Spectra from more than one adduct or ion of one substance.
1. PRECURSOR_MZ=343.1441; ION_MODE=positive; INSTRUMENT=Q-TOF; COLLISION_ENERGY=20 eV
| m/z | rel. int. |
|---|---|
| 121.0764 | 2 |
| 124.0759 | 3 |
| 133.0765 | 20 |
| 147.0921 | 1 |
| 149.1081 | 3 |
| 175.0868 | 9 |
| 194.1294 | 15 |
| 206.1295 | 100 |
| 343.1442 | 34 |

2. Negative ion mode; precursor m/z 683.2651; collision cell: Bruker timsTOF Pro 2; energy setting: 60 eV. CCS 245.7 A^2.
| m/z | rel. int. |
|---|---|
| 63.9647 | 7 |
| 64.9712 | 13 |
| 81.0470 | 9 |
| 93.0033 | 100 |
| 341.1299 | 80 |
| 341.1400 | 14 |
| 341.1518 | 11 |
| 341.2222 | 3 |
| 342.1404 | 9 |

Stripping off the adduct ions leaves 342.1368 from 343.1441 as [M+H]+; 342.1362 from 683.2651 as [2M-H]-.
1. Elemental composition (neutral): C14H22N4O4S
2. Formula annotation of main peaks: from the [M+H]+ precursor, 206.1295 C11H16N3O+, 194.1294 C10H16N3O+, 175.0868 C10H11N2O+, 149.1081 C9H13N2+, 133.0765 C8H9N2+
3. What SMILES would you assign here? CN1C(=O)CCC(CNS(=O)(=O)C2COC2)C1c1cnn(C)c1
4. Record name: N-{[(2S,3R)-1-methyl-2-(1-methyl-1H-pyrazol-4-yl)-6-oxopiperidin-3-yl]methyl}oxetane-3-sulfonamide
